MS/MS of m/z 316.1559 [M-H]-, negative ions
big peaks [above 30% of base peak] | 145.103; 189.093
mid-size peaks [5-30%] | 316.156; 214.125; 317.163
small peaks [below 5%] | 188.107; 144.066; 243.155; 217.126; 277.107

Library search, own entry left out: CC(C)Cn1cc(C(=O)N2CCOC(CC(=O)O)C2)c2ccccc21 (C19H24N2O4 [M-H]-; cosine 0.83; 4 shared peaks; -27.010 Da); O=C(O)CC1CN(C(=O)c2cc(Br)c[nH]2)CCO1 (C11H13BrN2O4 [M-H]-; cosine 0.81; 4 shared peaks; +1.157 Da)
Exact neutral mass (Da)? 317.1627
Formula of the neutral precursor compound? C18H23NO4
Structural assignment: CC1(C(=O)O)CN(C(=O)c2cccc3c2CCCCC3)CCO1
Instrument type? Bruker timsTOF Pro 2
Energy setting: 40 eV
CCS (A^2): 177.1
